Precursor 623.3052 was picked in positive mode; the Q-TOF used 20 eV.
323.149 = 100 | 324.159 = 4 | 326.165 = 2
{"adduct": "[2M+Na]+", "formula": "C16H20N4O2", "rdbe": "9"}
